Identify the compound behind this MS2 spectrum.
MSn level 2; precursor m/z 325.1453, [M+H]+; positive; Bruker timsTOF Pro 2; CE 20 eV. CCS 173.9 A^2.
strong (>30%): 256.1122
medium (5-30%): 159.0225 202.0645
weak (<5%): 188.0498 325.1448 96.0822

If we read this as [M+H]+, the neutral should be 325.1453 - 1.0073 = 324.1380 Da.
Of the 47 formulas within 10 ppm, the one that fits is C13H20N6O2S (+3.6 ppm, RDBE 7).
Assigned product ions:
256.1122 C11H18N3O2S+, loss of C2H3N3
202.0645 C7H12N3O2S+, loss of C6H9N3
159.0225 C5H7N2O2S+, loss of C8H14N4
Bond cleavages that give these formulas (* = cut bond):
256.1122 *C1CCCN(S(=O)(=O)c2cn(C)nc2C)CC1
159.0225 *S(=O)(=O)c1cn(C)nc1C
So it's Cc1nn(C)cc1S(=O)(=O)N1CCCC(n2ccnn2)CC1, which fits C13H20N6O2S.
